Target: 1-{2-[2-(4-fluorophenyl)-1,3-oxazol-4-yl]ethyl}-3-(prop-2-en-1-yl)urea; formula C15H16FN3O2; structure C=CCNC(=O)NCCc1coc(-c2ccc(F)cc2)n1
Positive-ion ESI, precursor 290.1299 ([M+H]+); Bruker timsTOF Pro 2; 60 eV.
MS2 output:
m/z (Th)	height
95.030	590
109.045	181
115.055	321
122.041	695
123.025	1000
133.045	178
135.061	149
162.072	63
Ion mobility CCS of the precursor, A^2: 164.4
